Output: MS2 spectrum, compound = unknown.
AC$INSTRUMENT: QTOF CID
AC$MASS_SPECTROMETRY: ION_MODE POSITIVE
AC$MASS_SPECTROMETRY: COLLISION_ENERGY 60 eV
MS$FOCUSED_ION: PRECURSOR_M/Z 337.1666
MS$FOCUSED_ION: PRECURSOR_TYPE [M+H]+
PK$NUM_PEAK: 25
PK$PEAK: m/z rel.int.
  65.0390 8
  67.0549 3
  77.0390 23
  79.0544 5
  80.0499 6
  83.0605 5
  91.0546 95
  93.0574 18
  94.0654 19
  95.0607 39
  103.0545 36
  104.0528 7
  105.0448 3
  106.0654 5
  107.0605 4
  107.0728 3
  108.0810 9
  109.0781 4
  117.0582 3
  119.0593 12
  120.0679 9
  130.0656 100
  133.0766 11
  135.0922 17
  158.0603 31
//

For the [M+H]+ case the neutral comes to 337.1666 - 1.0073 = 336.1593 Da.
Mass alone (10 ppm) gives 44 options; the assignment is C19H20N4O2, error +2.1 ppm, RDBE 12.
MS2 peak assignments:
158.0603 C10H8NO+, loss of C9H13N3O
130.0656 C9H8N+, loss of C10H13N3O2
95.0607 C5H7N2+, loss of C14H14N2O2
94.0654 C6H8N+, loss of C13H13N3O2
93.0574 C6H7N+, loss of C13H14N3O2
91.0546 C7H7+, loss of C12H14N4O2
77.0390 C6H5+, loss of C13H16N4O2; phenyl
Proposed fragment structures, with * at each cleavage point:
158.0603 *c1cc(-c2ccc(C)cc2)no1
95.0607 *C(*)c1cnn(C)c1
91.0546 *c1ccc(C)cc1
77.0390 *c1ccc(*)cc1
The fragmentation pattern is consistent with Cc1ccc(-c2cc(C(=O)N3CCCC3c3cnn(C)c3)on2)cc1, formula C19H20N4O2.
